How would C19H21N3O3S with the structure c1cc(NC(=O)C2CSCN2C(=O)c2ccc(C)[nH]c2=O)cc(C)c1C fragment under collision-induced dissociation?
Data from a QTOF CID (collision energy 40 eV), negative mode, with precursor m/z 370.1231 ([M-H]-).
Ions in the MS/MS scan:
**intense (> 30 %)** 189.1032 [C11H13N2O-],120.0821 [C8H10N-]
**moderate (5–30 %)** 151.0520 [C7H7N2O2-],324.1368 [C18H18N3O3-],108.0456 [C6H6NO-]
**faint (≤ 5 %)** 177.0670 [C9H9N2O2-],306.1257 [C18H16N3O2-],133.0408 [C7H5N2O-],86.0249,253.1351
